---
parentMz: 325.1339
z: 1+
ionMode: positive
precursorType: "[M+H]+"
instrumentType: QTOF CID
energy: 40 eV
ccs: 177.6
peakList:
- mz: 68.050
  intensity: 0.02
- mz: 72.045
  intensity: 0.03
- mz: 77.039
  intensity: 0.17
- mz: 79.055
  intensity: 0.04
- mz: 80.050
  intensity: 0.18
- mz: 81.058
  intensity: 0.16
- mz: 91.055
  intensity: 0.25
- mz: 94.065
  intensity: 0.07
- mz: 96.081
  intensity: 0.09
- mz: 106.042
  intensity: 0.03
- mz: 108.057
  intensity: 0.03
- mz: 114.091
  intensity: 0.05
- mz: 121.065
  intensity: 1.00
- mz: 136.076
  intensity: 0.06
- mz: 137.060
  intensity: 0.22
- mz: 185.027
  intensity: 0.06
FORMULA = C14H20N4O3S
RDBE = 7
NAME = 4-methoxy-2-methyl-N-{[1-(propan-2-yl)-1H-1,2,3-triazol-4-yl]methyl}benzene-1-sulfonamide
SMILES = COc1ccc(S(=O)(=O)NCc2cn(C(C)C)nn2)c(C)c1
